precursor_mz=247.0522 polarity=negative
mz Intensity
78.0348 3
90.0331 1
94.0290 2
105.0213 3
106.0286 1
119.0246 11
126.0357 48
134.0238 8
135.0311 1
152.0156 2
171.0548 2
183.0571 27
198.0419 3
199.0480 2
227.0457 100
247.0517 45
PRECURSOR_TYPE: [M-H]-. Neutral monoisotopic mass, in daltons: 248.0597. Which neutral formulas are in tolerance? C12H9FN2O3 (-1.0 ppm), C7H12F4N2OS (-4.7 ppm), C9H10F2N2O4 (-5.6 ppm), C10H8F4N2O (+8.9 ppm); 28 CHNOPSFCl formulas within 10 ppm. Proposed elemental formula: C12H9FN2O3. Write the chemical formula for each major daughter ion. 227.0457 C12H7N2O3-, 126.0357 C6H5FNO-, 119.0246 C6H3N2O-. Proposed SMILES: c1(F)c(O)cccc1NC(=O)c1ncccc1O. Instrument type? Bruker timsTOF Pro 2. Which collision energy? 20/40/60 eV combined. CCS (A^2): 158.9.
